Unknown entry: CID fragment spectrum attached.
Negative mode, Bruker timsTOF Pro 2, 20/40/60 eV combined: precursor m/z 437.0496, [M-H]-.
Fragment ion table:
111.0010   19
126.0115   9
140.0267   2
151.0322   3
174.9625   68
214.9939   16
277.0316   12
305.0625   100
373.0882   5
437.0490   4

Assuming [M-H]-, subtracting the adduct gives 437.0496 + 1.0073 = 438.0569 Da for the neutral.
Taking C20H20Cl2N2O3S from the 369 candidates at 10 ppm (-0.7 ppm error, RDBE 11).
Fragment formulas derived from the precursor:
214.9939 C9H8ClO2S-, loss of C11H11ClN2O
174.9625 C6H4ClO2S-, loss of C14H15ClN2O
126.0115 C6H5ClN-, loss of C14H14ClNO3S
111.0010 C6H4Cl-, loss of C14H15ClN2O3S
Fragment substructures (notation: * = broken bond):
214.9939 *C1(S(=O)(=O)c2ccc(Cl)cc2)CC1
174.9625 *S(=O)(=O)c1ccc(Cl)cc1
126.0115 *N(*)c1ccc(Cl)cc1
Formula C20H20Cl2N2O3S - structure O=C(NC1CCN(c2ccc(Cl)cc2)C1)C1(S(=O)(=O)c2ccc(Cl)cc2)CC1.
